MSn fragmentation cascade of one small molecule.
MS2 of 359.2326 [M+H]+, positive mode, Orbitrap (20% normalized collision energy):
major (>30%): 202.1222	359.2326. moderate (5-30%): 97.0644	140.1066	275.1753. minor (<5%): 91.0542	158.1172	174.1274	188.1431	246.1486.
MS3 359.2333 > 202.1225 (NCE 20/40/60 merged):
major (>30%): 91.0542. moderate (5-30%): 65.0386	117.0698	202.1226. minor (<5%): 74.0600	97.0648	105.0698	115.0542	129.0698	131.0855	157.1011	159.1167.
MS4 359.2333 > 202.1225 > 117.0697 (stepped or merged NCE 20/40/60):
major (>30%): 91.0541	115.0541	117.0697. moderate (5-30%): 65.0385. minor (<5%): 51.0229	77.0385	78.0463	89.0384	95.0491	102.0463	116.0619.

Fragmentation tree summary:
C21H31N2O3+ -(C8H15NO2)-> C13H16NO+ -(C4H7NO)-> C9H9+
Question: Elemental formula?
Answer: C21H30N2O3
Question: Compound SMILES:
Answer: O=C(N1CCC(Cc2ccccc2)CC1)N1CCOC2(CCCOC2)C1
